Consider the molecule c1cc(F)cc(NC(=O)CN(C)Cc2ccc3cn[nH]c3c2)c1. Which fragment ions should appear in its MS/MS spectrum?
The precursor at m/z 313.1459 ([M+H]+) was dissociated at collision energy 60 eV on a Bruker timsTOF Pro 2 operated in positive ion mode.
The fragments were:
131.0607 (999, C8H7N2+), 77.0391 (496, C6H5+), 104.0504 (184), 103.0546 (164), 102.0468 (56), 105.0478 (37), 78.0345 (22)
CCS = 176.1
